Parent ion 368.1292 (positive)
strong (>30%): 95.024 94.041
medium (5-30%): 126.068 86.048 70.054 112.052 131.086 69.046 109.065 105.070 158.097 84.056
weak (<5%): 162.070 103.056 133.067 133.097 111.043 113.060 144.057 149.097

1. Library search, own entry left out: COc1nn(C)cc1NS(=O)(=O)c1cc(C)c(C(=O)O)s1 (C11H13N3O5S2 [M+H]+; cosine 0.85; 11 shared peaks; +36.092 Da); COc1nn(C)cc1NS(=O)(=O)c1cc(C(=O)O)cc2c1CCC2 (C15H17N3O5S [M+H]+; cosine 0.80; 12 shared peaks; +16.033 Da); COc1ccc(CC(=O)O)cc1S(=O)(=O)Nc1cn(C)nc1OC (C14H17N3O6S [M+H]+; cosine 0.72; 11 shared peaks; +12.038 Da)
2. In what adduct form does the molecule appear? [M+H]+
3. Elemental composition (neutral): C16H21N3O5S
4. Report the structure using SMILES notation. COc1nn(C)cc1NS(=O)(=O)c1c(C)cc(C)c(CC(=O)O)c1C
5. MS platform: Bruker timsTOF Pro 2
6. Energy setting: 60 eV
7. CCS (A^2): 251.3
